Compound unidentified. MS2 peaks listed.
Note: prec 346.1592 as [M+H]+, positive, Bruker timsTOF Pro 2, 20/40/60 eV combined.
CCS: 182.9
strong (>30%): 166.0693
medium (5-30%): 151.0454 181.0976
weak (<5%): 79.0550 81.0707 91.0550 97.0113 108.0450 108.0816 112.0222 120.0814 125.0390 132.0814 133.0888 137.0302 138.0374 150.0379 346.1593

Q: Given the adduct [M+H]+, what is the neutral mass? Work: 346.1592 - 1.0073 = 345.1519 Da.
Mass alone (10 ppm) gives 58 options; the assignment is C18H23N3O2S, error +2.4 ppm, RDBE 9.
Formulas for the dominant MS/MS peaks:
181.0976 C9H13N2O2+, loss of C9H11NS
166.0693 C9H12NS+, loss of C9H12N2O2
151.0454 C8H9NS+, loss of C10H15N2O2
112.0222 C5H6NS+, loss of C13H18N2O2
Fragment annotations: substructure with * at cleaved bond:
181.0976 *N(CC)C(=O)c1cccc(OC)n1
166.0693 *Cc1nc2c(s1)CC(C)CC2
151.0454 *c1nc2c(s1)CC(C)CC2
Assigned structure CCN(Cc1nc2c(s1)CC(C)CC2)C(=O)c1cccc(OC)n1; molecular formula C18H23N3O2S.
